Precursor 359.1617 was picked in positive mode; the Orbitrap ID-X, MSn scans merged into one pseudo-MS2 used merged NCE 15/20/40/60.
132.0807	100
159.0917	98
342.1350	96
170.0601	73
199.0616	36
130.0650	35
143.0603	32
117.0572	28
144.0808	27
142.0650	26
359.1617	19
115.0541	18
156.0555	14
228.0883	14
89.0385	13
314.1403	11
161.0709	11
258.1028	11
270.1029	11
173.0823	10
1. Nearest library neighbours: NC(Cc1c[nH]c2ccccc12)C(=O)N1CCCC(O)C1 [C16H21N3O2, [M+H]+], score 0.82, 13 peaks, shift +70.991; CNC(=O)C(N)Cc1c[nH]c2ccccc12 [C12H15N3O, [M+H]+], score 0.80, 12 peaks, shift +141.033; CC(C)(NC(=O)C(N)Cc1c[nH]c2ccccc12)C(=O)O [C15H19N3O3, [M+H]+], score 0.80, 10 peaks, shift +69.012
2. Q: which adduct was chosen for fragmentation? [M+H]+
3. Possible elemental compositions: C20H18N6O (+0.6 ppm), C9H20F6N6O2 (-2.1 ppm), C18H28FO2PS (+3.5 ppm), C15H28ClFO6 (-4.0 ppm); 38 CHNOPSFCl formulas within 5 ppm
4. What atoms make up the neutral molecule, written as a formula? C20H18N6O
5. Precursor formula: C20H19N6O+
6. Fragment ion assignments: 342.1350 C20H16N5O+; 159.0917 C10H11N2+; 132.0807 C9H10N+
7. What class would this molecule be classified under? Tryptamines and derivatives
8. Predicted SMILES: NC(Cc1c[nH]c2ccccc12)C(=O)NN=Cc1ccc2nccnc2c1
9. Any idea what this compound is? Rhosin
